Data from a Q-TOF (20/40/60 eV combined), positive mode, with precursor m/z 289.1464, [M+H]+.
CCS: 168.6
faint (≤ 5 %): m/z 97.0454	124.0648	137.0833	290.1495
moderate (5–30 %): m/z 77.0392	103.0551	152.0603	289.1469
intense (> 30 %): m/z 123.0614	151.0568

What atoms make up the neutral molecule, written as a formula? C15H17FN4O. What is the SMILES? n1nc[nH]c1C1CCN(C(=O)c2cc(C)c(F)c(C)c2)C1.
